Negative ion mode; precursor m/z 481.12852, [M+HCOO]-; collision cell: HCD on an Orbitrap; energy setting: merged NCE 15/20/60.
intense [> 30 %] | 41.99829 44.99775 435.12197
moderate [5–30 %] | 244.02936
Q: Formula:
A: C23H21ClN4O3
Q: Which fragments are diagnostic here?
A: 41.99829 = cyanate
Q: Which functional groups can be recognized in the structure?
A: amide, methoxy, benzene ring, aryl chloride
Q: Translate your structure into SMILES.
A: COc1ccc(C(C)NC(=O)Cn2cccc2-c2nc(-c3cccc(Cl)c3)no2)cc1
